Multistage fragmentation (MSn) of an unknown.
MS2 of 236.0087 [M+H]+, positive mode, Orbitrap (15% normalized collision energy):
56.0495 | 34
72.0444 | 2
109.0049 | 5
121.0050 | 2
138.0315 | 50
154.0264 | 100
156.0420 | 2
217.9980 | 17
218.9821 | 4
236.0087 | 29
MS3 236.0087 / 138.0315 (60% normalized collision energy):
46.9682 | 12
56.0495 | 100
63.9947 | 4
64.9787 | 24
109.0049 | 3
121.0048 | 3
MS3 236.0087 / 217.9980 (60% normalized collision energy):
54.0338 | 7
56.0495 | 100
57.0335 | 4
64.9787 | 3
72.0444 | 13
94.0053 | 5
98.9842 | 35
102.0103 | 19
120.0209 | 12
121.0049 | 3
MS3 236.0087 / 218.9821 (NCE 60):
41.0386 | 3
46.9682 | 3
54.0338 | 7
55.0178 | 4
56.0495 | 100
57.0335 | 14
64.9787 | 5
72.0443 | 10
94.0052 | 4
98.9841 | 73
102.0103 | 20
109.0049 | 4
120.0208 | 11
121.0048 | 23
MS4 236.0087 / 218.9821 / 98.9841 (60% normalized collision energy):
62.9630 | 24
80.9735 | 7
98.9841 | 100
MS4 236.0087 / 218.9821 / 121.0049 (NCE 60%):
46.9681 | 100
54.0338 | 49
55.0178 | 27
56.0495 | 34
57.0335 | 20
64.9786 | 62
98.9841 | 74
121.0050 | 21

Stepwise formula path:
C3H12NO7P2+, minus H3O4P gives C3H9NO3P+
C3H12NO7P2+, minus H2O gives C3H10NO6P2+
C3H12NO7P2+, minus H3N gives C3H9O7P2+, minus H3O4P gives C3H6O3P+
formula	C3H11NO7P2
name	Pamidronic acid
smiles	NCCC(O)(P(=O)(O)O)P(=O)(O)O
